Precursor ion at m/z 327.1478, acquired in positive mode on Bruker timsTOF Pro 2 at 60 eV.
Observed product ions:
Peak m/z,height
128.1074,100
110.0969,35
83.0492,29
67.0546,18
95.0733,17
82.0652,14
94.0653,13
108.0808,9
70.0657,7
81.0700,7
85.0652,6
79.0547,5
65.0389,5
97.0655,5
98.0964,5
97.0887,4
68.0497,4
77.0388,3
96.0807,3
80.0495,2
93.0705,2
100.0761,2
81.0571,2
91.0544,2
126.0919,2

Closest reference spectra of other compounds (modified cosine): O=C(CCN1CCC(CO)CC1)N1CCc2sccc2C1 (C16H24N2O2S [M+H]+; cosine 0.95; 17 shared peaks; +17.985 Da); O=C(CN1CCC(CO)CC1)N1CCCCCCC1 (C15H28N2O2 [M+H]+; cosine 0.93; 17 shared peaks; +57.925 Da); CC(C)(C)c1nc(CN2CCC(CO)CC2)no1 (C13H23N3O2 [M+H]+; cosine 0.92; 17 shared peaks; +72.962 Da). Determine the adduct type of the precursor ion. [M+H]+. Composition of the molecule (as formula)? C16H23ClN2O3. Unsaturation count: 6. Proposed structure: COc1cc(Cl)c(C)cc1NC(=O)CN1CCC(CO)CC1.
